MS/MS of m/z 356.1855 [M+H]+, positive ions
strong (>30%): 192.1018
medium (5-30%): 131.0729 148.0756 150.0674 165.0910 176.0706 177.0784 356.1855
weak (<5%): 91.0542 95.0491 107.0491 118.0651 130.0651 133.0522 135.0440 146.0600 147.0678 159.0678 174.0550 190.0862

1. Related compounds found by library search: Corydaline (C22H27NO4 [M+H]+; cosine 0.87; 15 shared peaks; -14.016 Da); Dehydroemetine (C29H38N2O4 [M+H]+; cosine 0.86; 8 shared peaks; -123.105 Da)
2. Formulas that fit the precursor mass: C21H25NO4 (-0.4 ppm), C14H31ClN3O3P (-2.6 ppm), C22H21N5 (-4.1 ppm); 22 CHNOPSFCl formulas within 5 ppm
3. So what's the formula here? C21H25NO4
4. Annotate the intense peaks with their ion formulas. 192.1018 C11H14NO2+; 176.0706 C10H10NO2+; 148.0756 C9H10NO+
5. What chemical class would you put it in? Alkaloids and derivatives > Protoberberine alkaloids and derivatives
6. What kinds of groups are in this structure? methoxy; tertiary amine; benzene ring
7. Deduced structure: c1c(OC)c(OC)cc2c1C1Cc3ccc(OC)c(OC)c3CN1CC2
8. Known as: Rotundine
9. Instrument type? Orbitrap ID-X, MSn scans merged into one pseudo-MS2
10. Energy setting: stepped or merged NCE 20/40/45/60
